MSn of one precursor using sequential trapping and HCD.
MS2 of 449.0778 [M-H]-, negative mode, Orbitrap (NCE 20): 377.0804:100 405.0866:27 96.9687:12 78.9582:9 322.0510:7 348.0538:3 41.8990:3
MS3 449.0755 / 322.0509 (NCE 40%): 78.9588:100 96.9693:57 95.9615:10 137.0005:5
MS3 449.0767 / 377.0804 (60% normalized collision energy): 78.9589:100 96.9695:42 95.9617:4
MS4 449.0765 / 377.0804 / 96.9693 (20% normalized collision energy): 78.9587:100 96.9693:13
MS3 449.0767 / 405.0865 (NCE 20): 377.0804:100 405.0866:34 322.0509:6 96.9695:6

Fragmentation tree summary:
C17H15FN6O6P-, minus CO2 gives C16H15FN6O4P-
Formula: C17H16FN6O6P
Smiles: Cn1nnc(-c2ccc(-c3ccc(N4CC(COP(=O)(O)O)OC4=O)cc3F)cn2)n1
Name: Tedizolid phosphate
